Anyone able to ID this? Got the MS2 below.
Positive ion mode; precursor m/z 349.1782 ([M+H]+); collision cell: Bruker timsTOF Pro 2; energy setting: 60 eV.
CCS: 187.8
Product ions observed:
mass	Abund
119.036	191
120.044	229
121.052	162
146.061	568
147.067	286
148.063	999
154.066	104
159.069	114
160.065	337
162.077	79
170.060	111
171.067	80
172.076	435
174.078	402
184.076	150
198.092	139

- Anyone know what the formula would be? C19H20N6O
- SMILES: COc1ccc2[nH]cc(C3CCN(c4ncnc5[nH]ncc45)CC3)c2c1
